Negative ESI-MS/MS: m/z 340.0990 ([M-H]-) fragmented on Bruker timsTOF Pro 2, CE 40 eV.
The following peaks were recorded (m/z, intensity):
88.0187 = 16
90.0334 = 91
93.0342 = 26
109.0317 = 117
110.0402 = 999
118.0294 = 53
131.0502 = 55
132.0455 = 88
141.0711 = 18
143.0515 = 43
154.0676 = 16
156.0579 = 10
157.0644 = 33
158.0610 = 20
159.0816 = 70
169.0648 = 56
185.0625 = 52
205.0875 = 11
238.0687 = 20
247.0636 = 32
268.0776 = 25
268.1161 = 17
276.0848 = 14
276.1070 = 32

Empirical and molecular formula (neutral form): C19H16FNO4. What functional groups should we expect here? carboxylic acid, amide, benzene ring, aryl fluoride. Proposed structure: O=C(O)c1ccc(F)c(NC(=O)C2CC23CCOc2ccccc23)c1.
